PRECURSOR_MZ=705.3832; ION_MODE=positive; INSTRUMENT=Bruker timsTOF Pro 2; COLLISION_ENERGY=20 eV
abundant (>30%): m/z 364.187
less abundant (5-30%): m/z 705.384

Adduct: [2M+Na]+
Neutral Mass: 341.1964
Formula: C17H23N7O
